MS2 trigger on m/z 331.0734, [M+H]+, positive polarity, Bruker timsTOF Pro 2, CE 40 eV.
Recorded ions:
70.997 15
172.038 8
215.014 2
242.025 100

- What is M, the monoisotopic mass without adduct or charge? 330.0650
- Which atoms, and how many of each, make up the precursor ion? C14H14F3N2O2S+
- Formula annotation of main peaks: 242.025 C11H7F3NS+
- Peak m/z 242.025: C11H7F3NS+
- Give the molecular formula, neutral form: C14H13F3N2O2S
- Which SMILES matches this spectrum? COCC(=O)NCc1csc(-c2ccc(C(F)(F)F)cc2)n1
